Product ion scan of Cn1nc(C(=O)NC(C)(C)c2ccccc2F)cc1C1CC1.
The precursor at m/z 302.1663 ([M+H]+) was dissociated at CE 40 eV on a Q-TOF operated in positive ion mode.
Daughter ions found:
No.	Mass	I(rel)	Annotation
1	123.0924	100
2	95.0612	76
3	166.0983	75	C8H12N3O+
4	138.0669	67	C6H8N3O+
5	109.0451	11	C7H6F+
6	83.0612	9	C4H7N2+
7	134.0721	8
8	149.0715	8	C8H9N2O+
9	96.0818	4
10	137.0770	4	C9H10F+
11	82.0661	4
12	80.0503	2
